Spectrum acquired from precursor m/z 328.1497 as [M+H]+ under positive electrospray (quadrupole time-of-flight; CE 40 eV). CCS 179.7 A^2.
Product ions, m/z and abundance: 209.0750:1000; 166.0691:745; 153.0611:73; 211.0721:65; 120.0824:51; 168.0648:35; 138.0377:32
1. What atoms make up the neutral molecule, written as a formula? C15H22FN3O2S
2. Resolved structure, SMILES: C(Cc1nc2c(s1)CCCC2)NC(=O)N1CCC(F)(CO)C1
3. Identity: 3-fluoro-3-(hydroxymethyl)-N-[2-(4,5,6,7-tetrahydro-1,3-benzothiazol-2-yl)ethyl]pyrrolidine-1-carboxamide
